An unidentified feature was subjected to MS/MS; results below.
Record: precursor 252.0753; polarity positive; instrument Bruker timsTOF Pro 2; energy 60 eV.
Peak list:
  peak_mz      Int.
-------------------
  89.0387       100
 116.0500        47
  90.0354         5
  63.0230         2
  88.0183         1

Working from [M+H]+: M = 252.0753 - 1.0073 = 251.0680 Da.
10 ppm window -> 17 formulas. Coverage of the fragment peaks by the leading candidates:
C9H10ClN7 -2.4 ppm, 100%
C12H8F3N3 +3.9 ppm, 100%
C10H5N9 +4.9 ppm, 100%
The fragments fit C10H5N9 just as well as C12H8F3N3, but the true formula is C12H8F3N3 (+3.9 ppm, RDBE 9).
Which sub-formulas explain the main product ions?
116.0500 C8H6N+, loss of C4H3F3N2
89.0387 C7H5+, loss of C5H4F3N3
Result: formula C12H8F3N3, SMILES N#Cc1ccc(Cn2ccc(C(F)(F)F)n2)cc1
